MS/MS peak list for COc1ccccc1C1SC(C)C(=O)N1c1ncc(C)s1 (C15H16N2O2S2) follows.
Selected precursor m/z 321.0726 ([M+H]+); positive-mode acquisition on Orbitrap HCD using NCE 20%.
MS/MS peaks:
233.074 999 C12H13N2OS+
213.015 995 C8H9N2OS2+
321.072 535 C15H17N2O2S2+
141.011 142 C5H5N2OS+
185.020 90 C7H9N2S2+
141.048 71 C6H9N2S+
